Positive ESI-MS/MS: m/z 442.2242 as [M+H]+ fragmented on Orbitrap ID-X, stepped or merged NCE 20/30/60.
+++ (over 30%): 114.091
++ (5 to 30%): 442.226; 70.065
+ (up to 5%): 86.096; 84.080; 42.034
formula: C26H27N5O2
smiles: c1ccc(-c2nn3c(c2-c2ccnc4cc(OCCN5CCOCC5)ccc24)CCC3)nc1
